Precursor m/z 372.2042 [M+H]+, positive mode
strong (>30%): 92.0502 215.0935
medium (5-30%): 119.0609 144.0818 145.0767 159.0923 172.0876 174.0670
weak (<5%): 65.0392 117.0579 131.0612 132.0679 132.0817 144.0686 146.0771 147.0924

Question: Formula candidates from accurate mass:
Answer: C12H31ClN7O2P (+1.0 ppm), C19H25N5O3 (+3.2 ppm), C16H29ClF3N3O (+4.8 ppm), C24H25N3O (-7.6 ppm); 49 CHNOPSFCl formulas within 10 ppm
Question: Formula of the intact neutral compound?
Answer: C19H25N5O3
Question: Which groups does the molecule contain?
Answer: urea; pyridine; morpholine; pyrazole
Question: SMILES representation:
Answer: Cc1ccnc(-n2nc(C)cc2NC(=O)N2CCOC3(CCCOC3)C2)c1
Question: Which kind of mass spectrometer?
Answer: Bruker timsTOF Pro 2
Question: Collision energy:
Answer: 60 eV
Question: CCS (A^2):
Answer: 190.0
